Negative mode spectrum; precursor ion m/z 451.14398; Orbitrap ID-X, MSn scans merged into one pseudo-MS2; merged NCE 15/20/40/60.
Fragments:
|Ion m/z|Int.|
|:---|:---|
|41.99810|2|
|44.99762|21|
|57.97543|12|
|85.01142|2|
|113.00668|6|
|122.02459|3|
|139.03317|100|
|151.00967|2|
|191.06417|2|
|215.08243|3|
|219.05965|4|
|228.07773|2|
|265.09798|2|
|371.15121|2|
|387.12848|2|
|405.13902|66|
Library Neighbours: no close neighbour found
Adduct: [M+HCOO]-
Formula: C22H22N4O2S
Smiles: Cc1cc(C)nc(SCc2ccc(C(=O)NCCc3c[nH]c4ccccc34)o2)n1
